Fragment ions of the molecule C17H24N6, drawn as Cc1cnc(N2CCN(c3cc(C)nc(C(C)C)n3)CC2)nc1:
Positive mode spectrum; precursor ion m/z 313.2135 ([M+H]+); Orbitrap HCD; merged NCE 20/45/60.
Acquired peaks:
     Mass   int (%) annotation
 313.2134       100 C17H25N6+
 178.1339        31 C10H16N3+
 163.1104         4  C9H13N3+
 163.0975         2  C8H11N4+
 162.1024        71  C9H12N3+
 151.1228         3
 150.1149         2
 147.0788         8   C8H9N3+
 136.0868         8  C7H10N3+
 120.0553         2   C6H6N3+
 111.0550        11
 109.0758         4
  68.0492         3    C4H6N+
